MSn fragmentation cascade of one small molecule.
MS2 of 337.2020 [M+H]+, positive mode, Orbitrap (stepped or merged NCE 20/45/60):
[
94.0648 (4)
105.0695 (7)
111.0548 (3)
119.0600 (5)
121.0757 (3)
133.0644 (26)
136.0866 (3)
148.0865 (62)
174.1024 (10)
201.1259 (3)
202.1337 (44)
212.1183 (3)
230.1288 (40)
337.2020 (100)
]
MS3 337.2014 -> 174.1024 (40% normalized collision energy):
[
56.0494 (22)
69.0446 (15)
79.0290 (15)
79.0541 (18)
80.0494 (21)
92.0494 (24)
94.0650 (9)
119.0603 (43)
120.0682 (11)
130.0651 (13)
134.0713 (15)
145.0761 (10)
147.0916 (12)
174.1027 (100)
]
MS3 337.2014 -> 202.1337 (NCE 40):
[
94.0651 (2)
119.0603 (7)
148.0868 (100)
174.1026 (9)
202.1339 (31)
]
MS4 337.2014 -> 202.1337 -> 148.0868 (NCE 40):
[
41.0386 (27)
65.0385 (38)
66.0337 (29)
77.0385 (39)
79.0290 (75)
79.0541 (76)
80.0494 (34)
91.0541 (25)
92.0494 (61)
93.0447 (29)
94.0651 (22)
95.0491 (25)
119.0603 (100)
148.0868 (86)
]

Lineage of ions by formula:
C20H25N4O+ -(C10H13NO)-> C10H12N3+
C20H25N4O+ -(C8H9NO)-> C12H16N3+ -(C4H6)-> C8H10N3+
Formula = C20H24N4O
Smiles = Cc1cccc(NC(=O)C2CCN(c3ccc(C4CC4)nn3)CC2)c1
